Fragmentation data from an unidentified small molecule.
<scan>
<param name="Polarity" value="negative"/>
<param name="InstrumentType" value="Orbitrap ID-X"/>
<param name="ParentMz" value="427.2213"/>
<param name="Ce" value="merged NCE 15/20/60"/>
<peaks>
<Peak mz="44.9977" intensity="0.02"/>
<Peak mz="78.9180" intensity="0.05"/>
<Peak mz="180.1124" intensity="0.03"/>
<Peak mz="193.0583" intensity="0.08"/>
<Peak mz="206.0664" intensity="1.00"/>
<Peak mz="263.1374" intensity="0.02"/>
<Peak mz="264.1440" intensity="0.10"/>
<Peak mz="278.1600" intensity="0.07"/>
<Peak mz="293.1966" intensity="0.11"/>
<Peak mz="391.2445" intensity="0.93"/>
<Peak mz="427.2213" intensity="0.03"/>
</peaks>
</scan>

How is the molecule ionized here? [M+Cl]-. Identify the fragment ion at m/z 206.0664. C8H8N5O2-. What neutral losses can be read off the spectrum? ClH (hydrogen chloride) to 391.2445. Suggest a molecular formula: C19H32N6O3. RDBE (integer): 7. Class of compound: Imidazopyrimidines / Purines and purine derivatives. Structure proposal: CC(C)CCNC(=O)Cn1c(NCCC(C)C)nc2c1c(=O)n(C)c(=O)n2C.
